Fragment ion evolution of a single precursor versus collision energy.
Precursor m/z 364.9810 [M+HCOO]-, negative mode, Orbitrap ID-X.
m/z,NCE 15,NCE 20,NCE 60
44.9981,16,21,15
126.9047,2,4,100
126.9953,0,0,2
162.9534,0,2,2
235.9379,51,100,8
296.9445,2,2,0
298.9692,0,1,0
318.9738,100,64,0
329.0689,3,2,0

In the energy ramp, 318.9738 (C10H9FIN2O-) starts as the base peak and 126.9047 (I-) ends as it.
{"fragments": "318.9738 C10H9FIN2O-, 235.9379 C6H4FIN-, 126.9047 I-", "formula": "C10H10FIN2O", "smiles": "O=C(Nc1ccc(I)cc1F)NC1CC1"}
